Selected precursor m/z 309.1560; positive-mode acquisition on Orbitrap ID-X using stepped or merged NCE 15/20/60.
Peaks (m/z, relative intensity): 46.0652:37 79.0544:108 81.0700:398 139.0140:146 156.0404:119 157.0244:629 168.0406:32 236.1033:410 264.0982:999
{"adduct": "[M+H]+", "neutral_mass": "308.1485", "precursor_ion": "C14H21N4O4+", "fragments": "264.0982 C12H14N3O4+, 236.1033 C11H14N3O3+, 81.0700 C6H9+", "neutral_losses": "C2H7N (dimethylamine or ethylamine) to 264.0982", "formula": "C14H20N4O4", "rdbe": "7", "groups": "carboxylic acid; amide; pyrazole", "smiles": "CN(C)C(=O)C1(CNC(=O)c2cc(C(=O)O)[nH]n2)CCCC1"}
